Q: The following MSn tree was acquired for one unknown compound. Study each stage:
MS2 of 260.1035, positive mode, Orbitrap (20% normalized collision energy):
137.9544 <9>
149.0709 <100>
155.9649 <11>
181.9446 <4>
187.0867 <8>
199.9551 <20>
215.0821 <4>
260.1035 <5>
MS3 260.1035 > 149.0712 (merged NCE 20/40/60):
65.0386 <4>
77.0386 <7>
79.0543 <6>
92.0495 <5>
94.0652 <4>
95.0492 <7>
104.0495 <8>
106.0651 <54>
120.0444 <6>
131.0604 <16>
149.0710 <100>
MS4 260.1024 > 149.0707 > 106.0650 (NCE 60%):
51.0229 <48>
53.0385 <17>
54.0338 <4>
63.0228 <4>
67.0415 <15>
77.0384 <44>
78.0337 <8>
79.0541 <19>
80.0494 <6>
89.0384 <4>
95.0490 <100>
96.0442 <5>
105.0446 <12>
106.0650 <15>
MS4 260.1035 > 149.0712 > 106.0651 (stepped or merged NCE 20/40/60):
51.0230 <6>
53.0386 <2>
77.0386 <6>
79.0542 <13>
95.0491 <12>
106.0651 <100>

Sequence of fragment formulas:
C13H14N3O3+ -(C5H5NO2)-> C8H9N2O+ -(CHNO)-> C7H8N+
C13H14N3O3+ -(C5H5NO2)-> C8H9N2O+ -(CHNO)-> C7H8N+
1. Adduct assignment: [M+H]+
2. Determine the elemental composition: C13H13N3O3
3. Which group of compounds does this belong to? Organoheterocyclic compounds > Isoindoles and derivatives > Isoindolines
4. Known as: Lenalidomide
5. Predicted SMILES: Nc1cccc2c1CN(C1CCC(=O)NC1=O)C2=O
